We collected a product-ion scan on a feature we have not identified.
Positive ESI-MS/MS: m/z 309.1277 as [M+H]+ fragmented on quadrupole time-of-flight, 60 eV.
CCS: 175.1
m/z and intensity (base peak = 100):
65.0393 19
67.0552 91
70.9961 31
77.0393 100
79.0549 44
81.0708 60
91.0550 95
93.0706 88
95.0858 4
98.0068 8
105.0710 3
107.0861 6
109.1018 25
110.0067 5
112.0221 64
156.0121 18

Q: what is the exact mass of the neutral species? 308.1195. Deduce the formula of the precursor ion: C15H21N2O3S+. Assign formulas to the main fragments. 112.0221 C5H6NS+, 93.0706 C7H9+, 91.0550 C7H7+, 77.0393 C6H5+, 67.0552 C5H7+. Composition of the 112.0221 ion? C5H6NS+. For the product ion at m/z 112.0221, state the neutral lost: C10H15NO3. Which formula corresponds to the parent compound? C15H20N2O3S. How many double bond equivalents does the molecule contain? 7. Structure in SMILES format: CC1CC2CC2CC1C(=O)NCc1nc(CC(=O)O)cs1.
